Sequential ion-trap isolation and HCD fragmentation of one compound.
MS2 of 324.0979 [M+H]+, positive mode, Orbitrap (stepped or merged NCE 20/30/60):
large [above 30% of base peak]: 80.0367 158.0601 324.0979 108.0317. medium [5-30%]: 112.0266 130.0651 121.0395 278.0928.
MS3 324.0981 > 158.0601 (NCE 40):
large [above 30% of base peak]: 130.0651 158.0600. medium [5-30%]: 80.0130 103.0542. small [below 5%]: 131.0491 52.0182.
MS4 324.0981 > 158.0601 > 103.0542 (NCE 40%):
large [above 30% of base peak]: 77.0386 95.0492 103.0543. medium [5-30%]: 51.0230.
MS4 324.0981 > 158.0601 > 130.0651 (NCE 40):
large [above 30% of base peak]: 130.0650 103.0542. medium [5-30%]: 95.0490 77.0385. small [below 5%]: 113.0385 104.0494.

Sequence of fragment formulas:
C17H14N3O4+ -(C7H6N2O3)-> C10H8NO+ -(C2HNO)-> C8H7+
C17H14N3O4+ -(C7H6N2O3)-> C10H8NO+ -(CO)-> C9H8N+
{"formula": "C17H13N3O4", "smiles": "O=C(O)COc1ccc(NC(=O)c2ccnnc2)c2ccccc12"}
